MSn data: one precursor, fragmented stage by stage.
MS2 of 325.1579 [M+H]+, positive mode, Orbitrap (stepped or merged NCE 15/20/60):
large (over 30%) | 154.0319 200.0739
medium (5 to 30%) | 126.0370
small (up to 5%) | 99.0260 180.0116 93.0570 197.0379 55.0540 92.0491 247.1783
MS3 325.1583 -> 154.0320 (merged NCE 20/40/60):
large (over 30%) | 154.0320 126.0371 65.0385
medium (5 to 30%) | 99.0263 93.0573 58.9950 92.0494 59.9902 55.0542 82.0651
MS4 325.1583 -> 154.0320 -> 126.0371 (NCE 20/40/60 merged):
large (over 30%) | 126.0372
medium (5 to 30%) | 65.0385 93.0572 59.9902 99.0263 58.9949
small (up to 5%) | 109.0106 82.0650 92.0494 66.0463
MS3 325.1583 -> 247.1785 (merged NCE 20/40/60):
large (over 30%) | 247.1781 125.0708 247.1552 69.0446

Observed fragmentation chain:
C16H25N2O3S+ -(C9H17NO2)-> C7H8NOS+ -(CO)-> C6H8NS+
1. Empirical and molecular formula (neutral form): C16H24N2O3S
2. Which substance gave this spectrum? ethyl 2-{[(cyclohexylamino)carbonyl]amino}-4,5-dimethyl-3-thiophenecarboxylate
3. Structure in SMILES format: CCOC(=O)c1c(NC(=O)NC2CCCCC2)sc(C)c1C
